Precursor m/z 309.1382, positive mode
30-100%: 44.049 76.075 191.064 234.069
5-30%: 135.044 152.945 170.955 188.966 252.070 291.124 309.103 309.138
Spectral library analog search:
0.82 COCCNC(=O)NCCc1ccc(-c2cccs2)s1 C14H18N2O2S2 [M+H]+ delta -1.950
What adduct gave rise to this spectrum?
[M+H]+
Provide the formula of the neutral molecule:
C14H20N4O2S
Key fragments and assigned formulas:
234.069 C11H12N3OS+, 191.064 C10H11N2S+, 76.075 C3H10NO+, 44.049 C2H6N+
Top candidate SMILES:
COCCNC(=O)NCCc1ccc(-c2cnn(C)c2)s1
Which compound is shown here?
3-(2-methoxyethyl)-1-{2-[5-(1-methyl-1H-pyrazol-4-yl)thiophen-2-yl]ethyl}urea
Which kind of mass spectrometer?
Orbitrap ID-X
Collision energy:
NCE 30%
